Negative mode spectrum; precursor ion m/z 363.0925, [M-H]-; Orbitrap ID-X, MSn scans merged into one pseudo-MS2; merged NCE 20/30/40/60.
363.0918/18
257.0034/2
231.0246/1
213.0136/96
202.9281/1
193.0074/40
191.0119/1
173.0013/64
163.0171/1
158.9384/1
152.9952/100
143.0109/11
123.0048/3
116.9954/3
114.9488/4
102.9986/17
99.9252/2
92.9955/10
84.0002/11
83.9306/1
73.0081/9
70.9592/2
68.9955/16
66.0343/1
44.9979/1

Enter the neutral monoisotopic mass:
364.1010
Neutral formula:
C16H14F6N2O
Which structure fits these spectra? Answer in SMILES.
FC(F)(F)c1cc(C(=O)NCCCn2cccc2)cc(C(F)(F)F)c1
